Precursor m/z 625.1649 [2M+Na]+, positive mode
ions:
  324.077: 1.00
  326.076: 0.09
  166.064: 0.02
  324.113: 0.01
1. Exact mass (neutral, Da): 301.0881
2. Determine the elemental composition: C14H17ClFNO3
3. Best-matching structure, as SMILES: Cc1c(Cl)cccc1OCC(=O)N1CC(F)CC1CO
4. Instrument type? Bruker timsTOF Pro 2
5. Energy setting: 60 eV
6. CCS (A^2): 230.3
